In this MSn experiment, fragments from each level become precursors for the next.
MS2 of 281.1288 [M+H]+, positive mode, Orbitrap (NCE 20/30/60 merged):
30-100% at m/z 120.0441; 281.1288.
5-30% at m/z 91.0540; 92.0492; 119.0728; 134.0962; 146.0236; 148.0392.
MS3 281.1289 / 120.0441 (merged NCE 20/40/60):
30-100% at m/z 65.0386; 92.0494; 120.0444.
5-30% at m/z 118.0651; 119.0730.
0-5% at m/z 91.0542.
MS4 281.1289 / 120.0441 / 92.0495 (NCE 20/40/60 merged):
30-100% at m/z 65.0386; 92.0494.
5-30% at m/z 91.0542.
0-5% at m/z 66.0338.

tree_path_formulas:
C17H17N2O2+, minus C10H11NO gives C7H6NO+, minus CO gives C6H6N+
- So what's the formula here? C17H16N2O2
- Compound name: cyclopeptine
- Elucidated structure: CN1C(=O)c2ccccc2NC(=O)C1Cc1ccccc1
